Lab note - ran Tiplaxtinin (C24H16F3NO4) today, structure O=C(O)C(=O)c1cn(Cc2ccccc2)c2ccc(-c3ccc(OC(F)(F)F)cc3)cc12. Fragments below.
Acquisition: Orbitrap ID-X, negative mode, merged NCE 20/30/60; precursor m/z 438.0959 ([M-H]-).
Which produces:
m/z, height, assignment
84.990, 97, CF3O-
288.064, 2, C16H9F3NO-
296.107, 3, C21H14NO-
297.114, 4, C21H15NO-
366.110, 100, C22H15F3NO-
410.100, 4, C23H15F3NO3-
438.095, 23, C24H15F3NO4-
